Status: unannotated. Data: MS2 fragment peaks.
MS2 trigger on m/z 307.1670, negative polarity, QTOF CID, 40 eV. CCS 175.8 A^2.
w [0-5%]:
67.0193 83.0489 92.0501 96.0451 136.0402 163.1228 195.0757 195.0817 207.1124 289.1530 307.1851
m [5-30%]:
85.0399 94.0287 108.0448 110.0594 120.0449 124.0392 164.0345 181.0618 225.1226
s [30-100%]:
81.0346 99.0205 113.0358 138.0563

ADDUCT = [M-H]-
FORMULA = C16H24N2O4
SMILES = Cc1occc1C(=O)NCC(=O)NCC1(O)CCCCCC1
